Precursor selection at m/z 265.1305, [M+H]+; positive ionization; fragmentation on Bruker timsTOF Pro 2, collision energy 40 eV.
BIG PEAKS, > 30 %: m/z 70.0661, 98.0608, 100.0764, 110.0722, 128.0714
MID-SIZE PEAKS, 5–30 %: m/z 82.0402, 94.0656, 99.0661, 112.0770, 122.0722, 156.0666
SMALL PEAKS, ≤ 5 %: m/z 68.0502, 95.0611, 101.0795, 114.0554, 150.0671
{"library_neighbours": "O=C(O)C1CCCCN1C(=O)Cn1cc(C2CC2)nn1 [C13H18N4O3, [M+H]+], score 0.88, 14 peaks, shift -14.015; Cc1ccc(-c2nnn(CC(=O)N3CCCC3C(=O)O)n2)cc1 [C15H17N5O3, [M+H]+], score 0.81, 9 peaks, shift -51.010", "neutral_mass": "264.1222", "formula": "C12H16N4O3", "fragments": "156.0666 C7H10NO3+; 128.0714 C6H10NO2+; 112.0770 C6H10NO+; 110.0722 C5H8N3+; 100.0764 C5H10NO+; 98.0608 C5H8NO+; 94.0656 C6H8N+; 70.0661 C4H8N+", "name": "1-[2-(4-cyclopropyl-1H-1,2,3-triazol-1-yl)acetyl]pyrrolidine-2-carboxylic acid", "smiles": "O=C(O)C1CCCN1C(=O)Cn1cc(C2CC2)nn1"}
